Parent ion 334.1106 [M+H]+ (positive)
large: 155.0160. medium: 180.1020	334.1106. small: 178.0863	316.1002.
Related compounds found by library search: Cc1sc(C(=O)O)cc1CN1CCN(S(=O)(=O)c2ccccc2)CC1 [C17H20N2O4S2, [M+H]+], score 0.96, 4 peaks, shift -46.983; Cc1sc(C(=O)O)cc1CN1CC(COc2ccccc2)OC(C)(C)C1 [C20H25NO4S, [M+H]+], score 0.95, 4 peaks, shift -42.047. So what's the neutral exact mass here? 333.1035. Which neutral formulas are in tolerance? C20H16ClN3 (+0.1 ppm), C17H19NO4S (-0.5 ppm), C9H23N3O6S2 (+1.5 ppm); 35 CHNOPSFCl formulas within 5 ppm. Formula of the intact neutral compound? C17H19NO4S. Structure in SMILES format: Cc1sc(C(=O)O)cc1CN(C)CC1COc2ccccc2O1. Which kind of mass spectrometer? Orbitrap ID-X. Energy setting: NCE 20.
